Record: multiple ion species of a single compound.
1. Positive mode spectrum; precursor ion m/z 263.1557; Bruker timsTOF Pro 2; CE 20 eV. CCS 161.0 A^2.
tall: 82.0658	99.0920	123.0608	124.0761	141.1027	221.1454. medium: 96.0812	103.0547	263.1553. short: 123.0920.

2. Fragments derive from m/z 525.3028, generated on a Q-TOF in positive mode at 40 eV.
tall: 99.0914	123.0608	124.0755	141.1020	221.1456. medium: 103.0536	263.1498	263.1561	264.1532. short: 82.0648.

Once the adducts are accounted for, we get 262.1484 from 263.1557 as [M+H]+, 262.1478 from 525.3028 as [2M+H]+.
Q: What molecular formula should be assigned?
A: C15H19FN2O
Q: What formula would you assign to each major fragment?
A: from the [M+H]+ precursor, 221.1454 C13H18FN2+; 141.1027 C7H13N2O+; 123.0608 C8H8F+; 99.0920 C5H11N2+; 82.0658 C5H8N+
Q: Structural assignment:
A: CC(NC1CC(=O)N(C2CC2)C1)c1cccc(F)c1
